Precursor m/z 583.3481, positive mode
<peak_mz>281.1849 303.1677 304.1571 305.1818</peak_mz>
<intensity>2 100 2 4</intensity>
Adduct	[2M+Na]+
Formula	C15H24N2O3
Instrument	Bruker timsTOF Pro 2
Collision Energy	20 eV
Ccs	233.4
